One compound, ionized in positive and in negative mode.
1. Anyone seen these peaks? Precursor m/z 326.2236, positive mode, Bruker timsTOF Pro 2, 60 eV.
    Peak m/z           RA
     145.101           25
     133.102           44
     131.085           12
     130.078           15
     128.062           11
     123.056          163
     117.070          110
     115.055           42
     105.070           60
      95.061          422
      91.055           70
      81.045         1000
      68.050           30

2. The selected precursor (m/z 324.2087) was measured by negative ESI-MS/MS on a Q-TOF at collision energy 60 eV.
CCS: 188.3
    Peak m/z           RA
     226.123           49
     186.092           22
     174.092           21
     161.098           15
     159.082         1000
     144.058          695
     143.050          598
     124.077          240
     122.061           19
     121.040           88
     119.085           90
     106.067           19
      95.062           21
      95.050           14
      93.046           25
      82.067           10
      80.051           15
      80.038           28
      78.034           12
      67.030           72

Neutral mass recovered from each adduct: 325.2163 from 326.2236 as [M+H]+, 325.2160 from 324.2087 as [M-H]-.
FORMULA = C20H27N3O
FRAGMENTS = from the [M+H]+ precursor, 123.056 C6H7N2O+; 117.070 C9H9+; 95.061 C5H7N2+; 91.055 C7H7+; 81.045 C4H5N2+
SMILES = CC(C)c1ccc(C2CCCCN2C(=O)CCc2c[nH]cn2)cc1
NAME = 3-(1H-imidazol-4-yl)-1-{2-[4-(propan-2-yl)phenyl]piperidin-1-yl}propan-1-one
